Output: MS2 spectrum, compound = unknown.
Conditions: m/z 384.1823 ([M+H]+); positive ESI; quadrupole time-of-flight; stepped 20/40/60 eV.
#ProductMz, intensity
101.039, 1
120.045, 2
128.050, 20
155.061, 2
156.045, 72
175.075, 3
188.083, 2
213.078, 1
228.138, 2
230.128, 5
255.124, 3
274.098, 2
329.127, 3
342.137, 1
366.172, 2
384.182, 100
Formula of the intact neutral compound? C23H21N5O. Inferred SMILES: O=C(Nc1ccc(-c2nnc3n2CCCCC3)cc1)c1cccc2cccnc12.
